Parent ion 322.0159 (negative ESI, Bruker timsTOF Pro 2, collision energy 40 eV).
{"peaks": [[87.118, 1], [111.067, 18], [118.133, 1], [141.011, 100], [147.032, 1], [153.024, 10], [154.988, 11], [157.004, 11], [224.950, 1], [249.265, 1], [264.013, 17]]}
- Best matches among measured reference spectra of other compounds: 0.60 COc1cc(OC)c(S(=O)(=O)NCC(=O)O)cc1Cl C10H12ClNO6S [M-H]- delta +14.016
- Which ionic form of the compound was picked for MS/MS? [M-H]-
- What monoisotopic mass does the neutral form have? 323.0230
- Proposed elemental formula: C11H14ClNO6S
- Which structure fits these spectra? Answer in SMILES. COc1cc(OC)c(S(=O)(=O)N(C)CC(=O)O)cc1Cl
